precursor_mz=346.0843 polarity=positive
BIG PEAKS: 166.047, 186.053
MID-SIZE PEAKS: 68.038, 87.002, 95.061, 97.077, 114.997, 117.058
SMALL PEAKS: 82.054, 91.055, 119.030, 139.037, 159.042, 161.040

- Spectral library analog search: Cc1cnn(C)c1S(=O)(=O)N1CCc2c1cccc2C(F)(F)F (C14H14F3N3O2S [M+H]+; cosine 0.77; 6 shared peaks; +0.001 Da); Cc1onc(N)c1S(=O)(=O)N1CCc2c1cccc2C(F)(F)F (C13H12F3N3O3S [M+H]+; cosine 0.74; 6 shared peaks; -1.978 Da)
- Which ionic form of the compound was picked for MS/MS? [M+H]+
- Neutral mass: 345.0759
- Which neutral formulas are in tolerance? C14H14F3N3O2S (+3.3 ppm), C16H15N3O4S (-3.8 ppm), C12H14F2N5O3P (-9.3 ppm); 95 CHNOPSFCl formulas within 10 ppm
- What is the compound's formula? C14H14F3N3O2S
- Name: 1-[(1-ethyl-1H-imidazol-5-yl)sulfonyl]-4-(trifluoromethyl)-2,3-dihydro-1H-indole
- Putative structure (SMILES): CCn1cncc1S(=O)(=O)N1CCc2c1cccc2C(F)(F)F
- Which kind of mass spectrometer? Bruker timsTOF Pro 2
- Which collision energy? 60 eV
- CCS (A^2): 171.8
